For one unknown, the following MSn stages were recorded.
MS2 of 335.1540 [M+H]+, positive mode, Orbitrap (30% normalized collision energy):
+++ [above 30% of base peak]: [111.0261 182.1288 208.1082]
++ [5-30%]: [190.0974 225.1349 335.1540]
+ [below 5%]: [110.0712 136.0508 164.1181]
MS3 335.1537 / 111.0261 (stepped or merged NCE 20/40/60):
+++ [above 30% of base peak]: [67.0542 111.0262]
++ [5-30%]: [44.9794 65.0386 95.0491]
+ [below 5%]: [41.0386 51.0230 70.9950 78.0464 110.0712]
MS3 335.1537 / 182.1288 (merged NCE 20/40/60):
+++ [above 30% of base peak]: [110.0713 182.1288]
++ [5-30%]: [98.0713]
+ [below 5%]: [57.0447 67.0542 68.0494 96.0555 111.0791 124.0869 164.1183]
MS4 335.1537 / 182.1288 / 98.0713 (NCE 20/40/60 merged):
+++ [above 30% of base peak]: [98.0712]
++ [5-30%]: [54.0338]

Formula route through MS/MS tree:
C16H23N4O2S+, minus C10H16N4O2 gives C6H7S+
C16H23N4O2S+, minus C7H7NOS gives C9H16N3O+, minus C5H8O gives C4H8N3+
1. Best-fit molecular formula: C16H22N4O2S
2. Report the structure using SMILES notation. C1(c2cc(NC(=O)NC(C)c3cccs3)n(C)n2)CCCOC1
